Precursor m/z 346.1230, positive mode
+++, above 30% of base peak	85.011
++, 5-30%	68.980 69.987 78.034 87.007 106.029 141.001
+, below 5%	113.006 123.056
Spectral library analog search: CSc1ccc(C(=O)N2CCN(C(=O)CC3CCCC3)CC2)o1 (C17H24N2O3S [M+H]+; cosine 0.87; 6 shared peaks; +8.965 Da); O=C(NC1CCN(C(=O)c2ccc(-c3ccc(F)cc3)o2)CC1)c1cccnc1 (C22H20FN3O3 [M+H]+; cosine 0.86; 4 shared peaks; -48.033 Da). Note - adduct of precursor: [M+H]+. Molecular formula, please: C17H19N3O3S. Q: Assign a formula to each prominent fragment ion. 141.001 C6H5O2S+; 106.029 C6H4NO+; 85.011 C4H5S+; 78.034 C5H4N+; 69.987 C3H2S+; 68.980 C3HS+. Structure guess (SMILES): c1cc(SC)oc1C(=O)N1CCC(NC(=O)c2cccnc2)CC1. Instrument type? Bruker timsTOF Pro 2. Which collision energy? 60 eV. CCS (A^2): 176.9.
